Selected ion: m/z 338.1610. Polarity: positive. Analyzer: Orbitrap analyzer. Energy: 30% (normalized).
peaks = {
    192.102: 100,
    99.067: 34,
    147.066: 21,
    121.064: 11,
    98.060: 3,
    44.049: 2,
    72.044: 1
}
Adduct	[M+H]+
Neutral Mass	337.1539
Fragments	192.102 C11H14NO2+; 147.066 C7H7N4+; 121.064 C8H9O+
Formula	C18H19N5O2
Smiles	CC(Oc1ccccc1)C(=O)NCCn1ccnc1-c1cnccn1
